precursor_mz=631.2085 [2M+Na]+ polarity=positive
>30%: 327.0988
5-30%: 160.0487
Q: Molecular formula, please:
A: C15H17ClN4O
Q: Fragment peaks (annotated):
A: 160.0487 C6H7N3NaO+
Q: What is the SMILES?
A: Cc1cc(NC(=O)N2CCc3ccc(Cl)cc3C2)nn1C
Q: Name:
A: 7-chloro-N-(1,5-dimethyl-1H-pyrazol-3-yl)-1,2,3,4-tetrahydroisoquinoline-2-carboxamide
Q: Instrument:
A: Bruker timsTOF Pro 2
Q: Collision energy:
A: stepped 20/40/60 eV
Q: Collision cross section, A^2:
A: 251.0
